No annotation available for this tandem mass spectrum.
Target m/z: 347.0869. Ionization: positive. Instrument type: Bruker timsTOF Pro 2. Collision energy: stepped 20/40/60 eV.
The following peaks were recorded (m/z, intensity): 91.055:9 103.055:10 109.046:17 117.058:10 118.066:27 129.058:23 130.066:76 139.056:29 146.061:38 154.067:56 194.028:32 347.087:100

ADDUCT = [M+H]+
FORMULA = C17H15FN2O3S
SMILES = COc1cc(F)cc(CNS(=O)(=O)c2cnc3ccccc3c2)c1
